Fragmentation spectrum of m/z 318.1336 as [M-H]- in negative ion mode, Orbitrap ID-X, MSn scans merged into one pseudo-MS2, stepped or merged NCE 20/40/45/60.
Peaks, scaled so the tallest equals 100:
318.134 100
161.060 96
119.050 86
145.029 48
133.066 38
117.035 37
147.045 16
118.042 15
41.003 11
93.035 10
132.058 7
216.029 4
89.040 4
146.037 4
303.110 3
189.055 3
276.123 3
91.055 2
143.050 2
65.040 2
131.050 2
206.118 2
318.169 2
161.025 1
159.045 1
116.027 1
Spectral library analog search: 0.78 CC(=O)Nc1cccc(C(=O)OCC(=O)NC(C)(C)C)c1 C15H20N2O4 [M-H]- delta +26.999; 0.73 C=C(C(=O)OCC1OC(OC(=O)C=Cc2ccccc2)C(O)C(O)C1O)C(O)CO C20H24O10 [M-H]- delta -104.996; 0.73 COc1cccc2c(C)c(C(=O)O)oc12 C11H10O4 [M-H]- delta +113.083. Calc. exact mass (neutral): 319.1420. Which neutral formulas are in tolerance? C10H24ClF2N5S (-0.1 ppm), C17H21NO5 (-3.4 ppm), C12H25Cl2F2N3 (+4.8 ppm), C8H23F2N7S2 (-4.9 ppm); 19 CHNOPSFCl formulas within 5 ppm. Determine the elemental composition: C17H21NO5. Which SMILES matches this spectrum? CCOCCCN1C(=O)C(O)=C(C(C)=O)C1c1ccc(O)cc1.
